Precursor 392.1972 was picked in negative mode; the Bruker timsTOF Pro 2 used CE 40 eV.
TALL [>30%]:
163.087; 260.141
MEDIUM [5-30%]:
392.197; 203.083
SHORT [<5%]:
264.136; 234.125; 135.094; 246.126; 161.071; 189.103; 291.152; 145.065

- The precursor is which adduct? [M-H]-
- Which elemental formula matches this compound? C23H27N3O3
- Inferred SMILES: CN(C)C(=O)c1cccc(NC(=O)CN2CCOC3(CCc4ccccc43)C2)c1
